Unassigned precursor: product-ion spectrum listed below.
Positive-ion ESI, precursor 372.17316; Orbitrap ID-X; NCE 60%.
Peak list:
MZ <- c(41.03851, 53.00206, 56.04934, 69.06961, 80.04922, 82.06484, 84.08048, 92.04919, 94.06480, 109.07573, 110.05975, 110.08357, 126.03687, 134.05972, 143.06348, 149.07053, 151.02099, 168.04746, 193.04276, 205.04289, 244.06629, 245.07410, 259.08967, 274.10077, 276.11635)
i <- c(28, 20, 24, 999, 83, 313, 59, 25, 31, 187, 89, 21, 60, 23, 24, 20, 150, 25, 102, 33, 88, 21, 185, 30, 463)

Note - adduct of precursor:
[M+H]+
Exact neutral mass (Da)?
371.1667
Any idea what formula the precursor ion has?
C20H26N3O2S+
For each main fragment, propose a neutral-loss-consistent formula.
276.11635 C14H18N3OS+, 259.08967 C14H15N2OS+, 244.06629 C13H12N2OS+, 193.04276 C9H9N2OS+, 110.05975 C6H8NO+, 82.06484 C5H8N+, 80.04922 C5H6N+, 69.06961 C5H9+
State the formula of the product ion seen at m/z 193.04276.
C9H9N2OS+
Proposed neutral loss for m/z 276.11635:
C6H8O
Which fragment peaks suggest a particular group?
84.08048 = tetrahydropyridinium (piperidine type)
Molecular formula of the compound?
C20H25N3O2S
What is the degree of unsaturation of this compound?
10
Does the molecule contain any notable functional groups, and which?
amide, methoxy, benzene ring, piperidine
Annotated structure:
COc1ccccc1-c1nnc(C2CCN(C(=O)C3CCCC3)CC2)s1
